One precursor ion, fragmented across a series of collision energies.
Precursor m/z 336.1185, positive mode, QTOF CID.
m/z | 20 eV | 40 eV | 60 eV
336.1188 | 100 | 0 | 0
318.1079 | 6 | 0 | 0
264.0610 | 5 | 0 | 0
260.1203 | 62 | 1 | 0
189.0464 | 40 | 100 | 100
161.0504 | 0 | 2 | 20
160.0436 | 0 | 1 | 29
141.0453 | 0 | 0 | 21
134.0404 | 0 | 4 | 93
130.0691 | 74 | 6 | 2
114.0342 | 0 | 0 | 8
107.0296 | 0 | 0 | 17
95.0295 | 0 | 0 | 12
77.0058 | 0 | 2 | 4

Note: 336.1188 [C16H19FN3O2S+] is the top peak at low CE, replaced by 189.0464 [C10H6FN2O+] once the energy is high.
{"adduct": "[M+H]+", "fragments": "260.1203 C14H15FN3O+; 189.0464 C10H6FN2O+; 161.0504 C9H6FN2+; 160.0436 C6H10NO2S+; 141.0453 C9H5N2+; 130.0691 C6H12NS+; 95.0295 C6H4F+", "formula": "C16H18FN3O2S", "smiles": "C1N(C(=O)c2ccn(-c3ccc(F)cc3)n2)CCS(=O)C1(C)C"}
